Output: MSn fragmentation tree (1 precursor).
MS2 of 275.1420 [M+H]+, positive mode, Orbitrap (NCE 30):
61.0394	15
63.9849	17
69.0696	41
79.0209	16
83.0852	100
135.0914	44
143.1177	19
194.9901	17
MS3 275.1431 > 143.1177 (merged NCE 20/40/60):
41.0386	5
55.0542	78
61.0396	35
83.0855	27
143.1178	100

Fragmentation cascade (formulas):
C12H23N2O3S+ -(C5H8O2S)-> C7H15N2O+
- What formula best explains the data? C12H22N2O3S
- Deduced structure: O=C(NCC1CCCC1)NS(=O)(=O)C1CCCC1
